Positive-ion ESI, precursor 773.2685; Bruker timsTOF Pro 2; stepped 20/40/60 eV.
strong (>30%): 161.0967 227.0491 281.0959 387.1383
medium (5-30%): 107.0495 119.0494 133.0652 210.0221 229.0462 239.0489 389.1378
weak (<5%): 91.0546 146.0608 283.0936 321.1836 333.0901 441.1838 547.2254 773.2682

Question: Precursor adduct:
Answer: [2M+H]+
Question: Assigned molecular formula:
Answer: C20H22N2O4S
Question: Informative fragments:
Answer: 91.0546 = benzyl/tropylium
Question: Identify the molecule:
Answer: N-{[2-(cyclopropylmethoxy)phenyl]methyl}-1-oxo-1,2,3,4-tetrahydroisoquinoline-7-sulfonamide
Question: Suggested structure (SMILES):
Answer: O=C1NCCc2ccc(S(=O)(=O)NCc3ccccc3OCC3CC3)cc21
